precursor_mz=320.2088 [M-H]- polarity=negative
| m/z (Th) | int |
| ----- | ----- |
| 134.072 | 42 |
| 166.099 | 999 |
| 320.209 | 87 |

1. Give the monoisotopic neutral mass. 321.2165
2. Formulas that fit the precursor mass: C16H35NOS2 (+0.2 ppm), C16H27N5O2 (-1.2 ppm), C15H31NO6 (+2.9 ppm), C14H32N3O3P (-6.4 ppm), C15H32ClN3O2 (-6.9 ppm); 9 CHNOPSFCl formulas within 10 ppm
3. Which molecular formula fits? C16H27N5O2
4. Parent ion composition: C16H26N5O2-
5. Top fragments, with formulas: 166.099 C8H12N3O-; 134.072 C7H8N3-
6. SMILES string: COC1CC(c2ncc[nH]2)N(CCC(=O)N2CCN(C)CC2)C1
7. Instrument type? Bruker timsTOF Pro 2
8. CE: 20 eV
9. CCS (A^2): 178.4
